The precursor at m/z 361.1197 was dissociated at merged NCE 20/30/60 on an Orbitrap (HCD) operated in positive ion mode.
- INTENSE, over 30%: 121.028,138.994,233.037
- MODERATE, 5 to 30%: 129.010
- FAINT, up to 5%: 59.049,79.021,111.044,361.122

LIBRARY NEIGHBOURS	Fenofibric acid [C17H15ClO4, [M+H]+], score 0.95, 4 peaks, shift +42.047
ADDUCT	[M+H]+
NEUTRAL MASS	360.1128
CANDIDATE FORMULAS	C20H21ClO4 (-1.1 ppm), C11H25N2O7PS (+1.2 ppm), C15H21ClF4O3 (+2.5 ppm), C15H30Cl2OS2 (+2.5 ppm), C21H16F4O (-3.6 ppm); 55 CHNOPSFCl formulas within 5 ppm
FORMULA	C20H21ClO4
PRECURSOR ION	C20H22ClO4+
CLASS	Benzenoids > Benzene and substituted derivatives > Benzophenones
NAME	fenofibrate
SMILES	CC(C)OC(=O)C(C)(C)Oc1ccc(C(=O)c2ccc(Cl)cc2)cc1
